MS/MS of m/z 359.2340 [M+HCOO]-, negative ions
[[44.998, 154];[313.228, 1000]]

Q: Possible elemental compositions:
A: C20H30N2O (-0.1 ppm), C10H28F2N8O (+1.2 ppm), C17H31FN2O2 (-3.7 ppm), C15H30F4N2 (+4.1 ppm); 5 CHNOPSFCl formulas within 5 ppm
Q: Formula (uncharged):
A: C20H30N2O
Q: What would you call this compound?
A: N-{1H,2H,3H,5H,6H,7H,8H-CYCLOPENTA[B]QUINOLIN-9-YL}-2-PROPYLPENTANAMIDE
Q: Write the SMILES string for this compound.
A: CCCC(CCC)C(=O)Nc1c2c(nc3c1CCC3)CCCC2
Q: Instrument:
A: Orbitrap ID-X
Q: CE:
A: NCE 20%
